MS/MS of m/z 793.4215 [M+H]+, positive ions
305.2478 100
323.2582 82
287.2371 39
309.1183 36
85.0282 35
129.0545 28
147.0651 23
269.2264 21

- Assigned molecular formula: C38H64O17
- Determine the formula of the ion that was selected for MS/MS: C38H65O17+
- Chemical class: Lipids and lipid-like molecules > Prenol lipids > Terpene glycosides
- SMILES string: CC1OC(OC2C(CO)OC(OC3CCC4(C)C5CCC(C)(C(CO)OC6OC(CO)C(O)C(O)C6O)CC5=CCC4C3(C)C)C(O)C2O)C(O)C(O)C1O
- Instrument: Orbitrap ID-X, MSn scans merged into one pseudo-MS2
- Collision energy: stepped or merged NCE 15/20/40/60
